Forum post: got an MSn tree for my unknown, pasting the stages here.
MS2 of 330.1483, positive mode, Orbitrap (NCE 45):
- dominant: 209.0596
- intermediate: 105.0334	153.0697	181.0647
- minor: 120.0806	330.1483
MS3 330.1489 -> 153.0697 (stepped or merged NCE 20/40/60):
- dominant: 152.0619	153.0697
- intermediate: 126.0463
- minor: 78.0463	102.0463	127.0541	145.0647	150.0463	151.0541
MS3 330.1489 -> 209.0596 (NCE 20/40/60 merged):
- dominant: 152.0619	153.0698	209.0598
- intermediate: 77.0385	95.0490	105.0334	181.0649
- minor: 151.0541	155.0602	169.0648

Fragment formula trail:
C22H20NO2+ -(C10H11NO2)-> C12H9+
C22H20NO2+ -(C8H11N)-> C14H9O2+
ADDUCT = [M+H]+
FORMULA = C22H19NO2
SMILES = CCc1ccccc1NC(=O)c1ccc(C(=O)c2ccccc2)cc1
